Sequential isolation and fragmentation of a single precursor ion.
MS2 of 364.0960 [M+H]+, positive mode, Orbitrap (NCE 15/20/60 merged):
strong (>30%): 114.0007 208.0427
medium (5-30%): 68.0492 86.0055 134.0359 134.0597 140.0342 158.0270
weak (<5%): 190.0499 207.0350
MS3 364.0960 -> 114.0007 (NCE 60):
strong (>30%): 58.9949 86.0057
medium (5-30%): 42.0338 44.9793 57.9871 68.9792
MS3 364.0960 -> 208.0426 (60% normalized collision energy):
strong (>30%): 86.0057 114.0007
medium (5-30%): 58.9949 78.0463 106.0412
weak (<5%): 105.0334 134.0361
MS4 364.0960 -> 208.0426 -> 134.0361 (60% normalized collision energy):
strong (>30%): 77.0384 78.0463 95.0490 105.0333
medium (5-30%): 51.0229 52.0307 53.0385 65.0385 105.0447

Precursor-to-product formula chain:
C16H18N3O5S+ -(C12H14N2O4)-> C4H4NOS+
C16H18N3O5S+ -(C6H8N2O3)-> C10H10NO2S+ -(C2H4NS)-> C8H6O2+
Formula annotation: C16H17N3O5S
Suggested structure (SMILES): CC1=C(C(=O)O)N2C(=O)C(NC(=O)C(N)c3ccc(O)cc3)C2SC1
Give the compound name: cefadroxil
